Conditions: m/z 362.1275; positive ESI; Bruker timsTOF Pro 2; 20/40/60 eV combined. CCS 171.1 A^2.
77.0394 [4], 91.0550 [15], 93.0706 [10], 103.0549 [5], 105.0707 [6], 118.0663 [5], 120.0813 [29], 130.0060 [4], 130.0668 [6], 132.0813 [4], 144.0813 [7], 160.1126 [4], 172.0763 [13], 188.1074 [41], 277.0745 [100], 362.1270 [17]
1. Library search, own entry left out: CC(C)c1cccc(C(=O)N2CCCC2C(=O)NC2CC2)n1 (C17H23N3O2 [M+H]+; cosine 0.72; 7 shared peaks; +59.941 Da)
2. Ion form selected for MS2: [M+H]+
3. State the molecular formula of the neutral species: C18H20ClN3O3
4. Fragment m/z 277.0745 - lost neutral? C4H7NO
5. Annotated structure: Cc1noc(Cl)c1CC(=O)NCc1ccc(CN2CCCC2=O)cc1
